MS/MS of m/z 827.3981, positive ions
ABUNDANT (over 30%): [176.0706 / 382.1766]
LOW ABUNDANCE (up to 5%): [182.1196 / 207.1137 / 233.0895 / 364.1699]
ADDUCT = [2M+H]+
FORMULA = C22H27N3O5
FRAGMENTS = 382.1766 C21H24N3O4+, 207.1137 C11H15N2O2+, 182.1196 C10H16NO2+, 176.0706 C10H10NO2+
RDBE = 11
SMILES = CCCc1c(C(=O)Nc2ccc(OC)c(N3CCCC3=O)c2)[nH]c(C)c1C(=O)OC
INSTRUMENT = Bruker timsTOF Pro 2
COLLISION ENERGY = 60 eV
CCS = 281.7
